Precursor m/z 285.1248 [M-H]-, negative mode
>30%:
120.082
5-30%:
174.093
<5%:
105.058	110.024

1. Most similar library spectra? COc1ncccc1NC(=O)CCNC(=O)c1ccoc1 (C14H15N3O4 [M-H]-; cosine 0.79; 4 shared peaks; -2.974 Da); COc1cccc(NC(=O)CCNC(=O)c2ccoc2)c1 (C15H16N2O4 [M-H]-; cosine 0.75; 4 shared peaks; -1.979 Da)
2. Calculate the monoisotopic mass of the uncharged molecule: 286.1317
3. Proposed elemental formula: C16H18N2O3
4. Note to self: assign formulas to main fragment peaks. 174.093 C11H12NO-, 120.082 C8H10N-, 105.058 C7H7N-
5. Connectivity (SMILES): c1ccoc1C(=O)NCCC(=O)Nc1cccc(CC)c1
6. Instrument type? Bruker timsTOF Pro 2
7. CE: 40 eV
8. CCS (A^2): 171.6
